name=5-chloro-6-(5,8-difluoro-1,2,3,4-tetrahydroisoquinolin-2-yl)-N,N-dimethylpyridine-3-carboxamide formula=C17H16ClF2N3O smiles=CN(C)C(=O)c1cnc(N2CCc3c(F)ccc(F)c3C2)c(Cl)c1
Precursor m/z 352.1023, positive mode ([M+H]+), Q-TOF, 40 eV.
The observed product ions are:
141.052 7 C8H7F2+
153.052 6 C9H7F2+
169.017 24 C7H6ClN2O+
212.059 100 C9H11ClN3O+
309.054 5
352.103 8 C17H17ClF2N3O+
